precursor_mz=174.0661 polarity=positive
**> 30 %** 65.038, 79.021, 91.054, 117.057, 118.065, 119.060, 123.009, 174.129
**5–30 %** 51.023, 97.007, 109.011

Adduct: [M+H-H2O]+
Formula: C9H9N3O2
Smiles: Cn1cccc1-c1cc(C(=O)O)[nH]n1
Instrument: Orbitrap ID-X
Collision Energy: merged NCE 20/45/60
